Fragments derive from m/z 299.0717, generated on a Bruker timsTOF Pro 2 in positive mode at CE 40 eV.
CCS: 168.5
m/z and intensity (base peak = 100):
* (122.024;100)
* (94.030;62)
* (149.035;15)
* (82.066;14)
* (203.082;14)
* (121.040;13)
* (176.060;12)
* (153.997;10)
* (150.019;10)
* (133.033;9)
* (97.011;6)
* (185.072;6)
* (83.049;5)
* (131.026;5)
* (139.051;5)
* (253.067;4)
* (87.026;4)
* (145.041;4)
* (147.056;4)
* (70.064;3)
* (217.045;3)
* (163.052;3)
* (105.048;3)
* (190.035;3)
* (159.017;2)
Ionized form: [M+H]+
Anyone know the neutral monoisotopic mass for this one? 298.0623
Which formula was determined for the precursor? C12H15N2O5S+
What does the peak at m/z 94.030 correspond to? C5H4NO+
Interpret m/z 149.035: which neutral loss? C5H10O3S
Give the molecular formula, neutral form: C12H14N2O5S
Structural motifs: carboxylic acid, amide, pyridine
In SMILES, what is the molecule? O=S1(=O)CCCC(NC(=O)c2cccc(C(=O)O)n2)C1
